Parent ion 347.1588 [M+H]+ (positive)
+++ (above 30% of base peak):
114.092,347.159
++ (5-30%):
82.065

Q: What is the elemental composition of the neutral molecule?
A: C16H21F3N2O3
Q: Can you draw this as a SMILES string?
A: COC1CC(C(=O)NCCOc2cccc(C(F)(F)F)c2)N(C)C1
Q: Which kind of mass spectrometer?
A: Bruker timsTOF Pro 2
Q: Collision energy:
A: 20 eV
Q: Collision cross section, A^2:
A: 176.8
